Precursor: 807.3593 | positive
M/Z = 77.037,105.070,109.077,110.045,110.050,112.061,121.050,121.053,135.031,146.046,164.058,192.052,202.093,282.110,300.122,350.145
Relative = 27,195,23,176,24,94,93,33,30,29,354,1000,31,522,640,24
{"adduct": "[2M+H]+", "neutral_mass": "403.1757", "formula": "C21H21N7O2", "precursor_ion": "C42H43N14O4+", "fragments": "282.110 C13H12N7O+, 192.052 C7H6N5O2+, 164.058 C6H6N5O+, 135.031 C5H3N4O+, 105.070 C8H9+", "smiles": "CC(Nc1ccc(NC(=O)CCc2nc(-c3nnc[nH]3)no2)cc1)c1ccccc1", "instrument": "Bruker timsTOF Pro 2", "collision_energy": "60 eV", "ccs": "268.9"}
